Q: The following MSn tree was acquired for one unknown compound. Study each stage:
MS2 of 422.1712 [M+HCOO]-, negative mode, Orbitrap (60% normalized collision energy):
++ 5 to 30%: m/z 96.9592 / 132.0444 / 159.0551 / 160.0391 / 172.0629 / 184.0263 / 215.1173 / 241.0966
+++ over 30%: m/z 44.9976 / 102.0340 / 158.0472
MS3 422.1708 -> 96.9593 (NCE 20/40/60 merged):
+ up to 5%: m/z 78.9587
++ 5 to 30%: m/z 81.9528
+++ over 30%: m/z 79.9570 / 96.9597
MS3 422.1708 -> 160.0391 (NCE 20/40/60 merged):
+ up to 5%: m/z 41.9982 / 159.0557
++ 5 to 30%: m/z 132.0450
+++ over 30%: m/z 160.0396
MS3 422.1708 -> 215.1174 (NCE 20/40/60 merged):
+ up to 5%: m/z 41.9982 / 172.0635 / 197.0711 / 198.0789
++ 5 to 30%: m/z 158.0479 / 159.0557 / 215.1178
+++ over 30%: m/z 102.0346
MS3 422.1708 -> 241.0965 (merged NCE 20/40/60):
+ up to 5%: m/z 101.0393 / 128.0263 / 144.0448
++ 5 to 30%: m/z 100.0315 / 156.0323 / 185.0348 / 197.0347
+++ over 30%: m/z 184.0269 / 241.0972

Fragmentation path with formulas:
C23H24N3O5- -(C14H18N2O3)-> C9H6NO2-
C23H24N3O5- -(C10H9NO4)-> C13H15N2O-
C23H24N3O5- -(C9H11NO3)-> C14H13N2O2-
Formula: C22H23N3O3
Smiles: CC(C)Cn1nc(CC(=O)NCC(=O)c2ccccc2)c2ccccc2c1=O
Name: EiM08-38448
